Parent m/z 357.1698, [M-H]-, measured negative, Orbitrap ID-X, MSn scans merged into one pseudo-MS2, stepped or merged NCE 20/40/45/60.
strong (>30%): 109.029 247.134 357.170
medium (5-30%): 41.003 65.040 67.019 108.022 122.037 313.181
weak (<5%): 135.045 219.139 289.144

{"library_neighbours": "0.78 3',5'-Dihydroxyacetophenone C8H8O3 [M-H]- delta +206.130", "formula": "C21H26O5", "fragments": "247.134 C15H19O3-; 122.037 C7H6O2-; 109.029 C6H5O2-", "np_class": "Polyketides; Aromatic polyketides; Catechols with side chains", "smiles": "O=C(CCCCCCCCc1ccc(O)c(O)c1)c1c(O)cccc1O", "name": "Malabaricone C"}
